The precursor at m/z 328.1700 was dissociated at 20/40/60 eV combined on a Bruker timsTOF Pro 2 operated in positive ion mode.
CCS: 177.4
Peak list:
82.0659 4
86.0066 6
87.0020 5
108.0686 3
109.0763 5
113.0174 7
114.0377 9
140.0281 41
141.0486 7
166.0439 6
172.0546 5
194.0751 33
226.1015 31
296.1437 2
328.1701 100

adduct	[M+H]+
formula	C15H25N3O3S
smiles	COCCc1nsc(N2CCC(OCC3CCCO3)CC2)n1
name	1-[3-(2-methoxyethyl)-1,2,4-thiadiazol-5-yl]-4-[(oxolan-2-yl)methoxy]piperidine
